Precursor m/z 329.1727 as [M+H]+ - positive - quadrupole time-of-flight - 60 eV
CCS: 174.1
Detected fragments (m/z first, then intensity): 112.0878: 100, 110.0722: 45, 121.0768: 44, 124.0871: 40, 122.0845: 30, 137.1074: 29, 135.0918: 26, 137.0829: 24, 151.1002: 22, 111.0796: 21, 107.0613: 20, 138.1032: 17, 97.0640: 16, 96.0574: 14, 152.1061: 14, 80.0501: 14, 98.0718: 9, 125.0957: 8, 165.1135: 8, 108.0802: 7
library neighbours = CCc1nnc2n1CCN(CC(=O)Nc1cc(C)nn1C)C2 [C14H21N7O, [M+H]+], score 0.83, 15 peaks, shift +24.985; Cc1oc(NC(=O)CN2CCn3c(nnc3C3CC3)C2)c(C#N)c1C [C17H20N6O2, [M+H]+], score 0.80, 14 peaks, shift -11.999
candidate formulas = C11H23F3N6S (-0.8 ppm), C10H26Cl2N8 (-1.0 ppm), C16H20N6O2 (+2.0 ppm), C15H25ClN4O2 (-3.6 ppm), C15H27F3O2S (-9.0 ppm); 45 CHNOPSFCl formulas within 10 ppm
formula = C16H20N6O2
fragments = 124.0871 C6H10N3+, 122.0845 C7H10N2+, 121.0768 C7H9N2+, 112.0878 C5H10N3+, 110.0722 C5H8N3+
smiles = CCc1nnc2n1CCN(CC(=O)Nc1oc(C)c(C)c1C#N)C2
name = N-(3-cyano-4,5-dimethylfuran-2-yl)-2-{3-ethyl-5H,6H,7H,8H-[1,2,4]triazolo[4,3-a]pyrazin-7-yl}acetamide
